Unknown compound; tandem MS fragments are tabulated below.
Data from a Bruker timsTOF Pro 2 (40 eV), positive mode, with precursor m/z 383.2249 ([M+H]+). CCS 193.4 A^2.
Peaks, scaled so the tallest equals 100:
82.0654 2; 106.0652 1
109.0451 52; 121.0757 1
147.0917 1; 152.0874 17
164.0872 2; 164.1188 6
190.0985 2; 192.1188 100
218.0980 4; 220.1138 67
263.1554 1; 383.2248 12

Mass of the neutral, [M+H]+ basis: 383.2249 - 1.0073 = 382.2176 Da
Q: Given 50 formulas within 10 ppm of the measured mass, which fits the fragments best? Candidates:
C19H28F2N4O2 -1.1 ppm, 98%
C22H27FN4O +1.9 ppm, 99%
C19H31FN4OS -6.9 ppm, 98%
Highest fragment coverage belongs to C22H27FN4O, which deviates by +1.9 ppm and has RDBE 11.
Peak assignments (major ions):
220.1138 C13H15FNO+, loss of C9H13N3
192.1188 C12H15FN+, loss of C10H13N3O
164.1188 C9H14N3+, loss of C13H14FNO
152.0874 C9H11FN+, loss of C13H17N3O
109.0451 C7H6F+, loss of C15H22N4O; fluorobenzyl
Structural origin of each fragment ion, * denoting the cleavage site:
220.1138 *C(=O)C1CCCN(Cc2cccc(F)c2)C1
192.1188 *C1CCCN(Cc2cccc(F)c2)C1
164.1188 *N1CCNCC1c1cccnc1
109.0451 *Cc1cccc(F)c1
Confirmed: O=C(C1CCCN(Cc2cccc(F)c2)C1)N1CCNCC1c1cccnc1 (C22H27FN4O).
